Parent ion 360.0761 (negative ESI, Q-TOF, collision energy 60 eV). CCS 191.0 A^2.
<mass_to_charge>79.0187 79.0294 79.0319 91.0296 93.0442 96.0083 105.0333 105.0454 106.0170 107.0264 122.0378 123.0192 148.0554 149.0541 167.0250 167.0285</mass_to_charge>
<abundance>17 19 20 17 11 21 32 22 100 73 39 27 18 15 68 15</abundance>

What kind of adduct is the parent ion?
[M-H]-
How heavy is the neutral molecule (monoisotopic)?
361.0829
Assigned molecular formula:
C17H16ClN3O4
For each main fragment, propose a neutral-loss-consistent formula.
167.0285 C9H8ClO-, 123.0192 C5H3N2O2-, 105.0333 C7H5O-, 93.0442 C5H5N2-, 91.0296 C5H3N2-, 79.0294 C4H3N2-, 79.0187 C5H3O-
Which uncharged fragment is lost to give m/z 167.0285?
C8H7N3O3
Annotated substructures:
carboxylic acid, amide, benzene ring, morpholine, aryl chloride
SMILES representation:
CC1C(c2cccc(Cl)c2)OCCN1C(=O)c1cnc(C(=O)O)cn1
